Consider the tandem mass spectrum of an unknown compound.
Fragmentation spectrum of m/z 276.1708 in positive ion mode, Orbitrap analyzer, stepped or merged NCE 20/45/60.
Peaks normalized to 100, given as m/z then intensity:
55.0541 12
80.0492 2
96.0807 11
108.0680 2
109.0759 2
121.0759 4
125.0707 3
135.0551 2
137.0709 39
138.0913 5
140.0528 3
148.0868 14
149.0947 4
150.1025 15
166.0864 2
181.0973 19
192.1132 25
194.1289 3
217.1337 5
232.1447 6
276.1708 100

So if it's [M+H]+, the molecule itself is 276.1708 - 1.0073 = 275.1635 Da.
There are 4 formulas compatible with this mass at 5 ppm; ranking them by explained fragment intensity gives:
C15H21N3O2 +0.5 ppm, 99%
C10H22ClN7 +3.6 ppm, 61%
C8H21N9S -2.0 ppm, 43%
C12H22FN3O3 -3.6 ppm, 27%
With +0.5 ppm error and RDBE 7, C15H21N3O2 fits the fragments better than the alternatives.
Which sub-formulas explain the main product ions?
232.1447 C13H18N3O+, loss of C2H4O
192.1132 C10H14N3O+, loss of C5H8O
150.1025 C8H12N3+, loss of C7H10O2
148.0868 C8H10N3+, loss of C7H12O2
137.0709 C7H9N2O+, loss of C8H13NO
96.0807 C6H10N+, loss of C9H12N2O2
55.0541 C4H7+, loss of C11H15N3O2
We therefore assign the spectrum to c1(N(C)C(=O)CC2CC2)ccc(N2CCOCC2)nc1, a compound of formula C15H21N3O2.
